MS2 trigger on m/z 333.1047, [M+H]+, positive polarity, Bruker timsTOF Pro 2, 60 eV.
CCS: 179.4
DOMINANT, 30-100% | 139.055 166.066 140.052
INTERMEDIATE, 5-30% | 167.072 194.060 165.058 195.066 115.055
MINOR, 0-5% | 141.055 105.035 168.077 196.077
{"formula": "C17H14F2N2O3", "fragments": "194.060 C13H8NO+, 140.052 C4H8F2NO2+, 105.035 C4H6FO2+", "rdbe": "11", "smiles": "O=C(NCC(F)(F)CO)c1ccc2noc(-c3ccccc3)c2c1"}
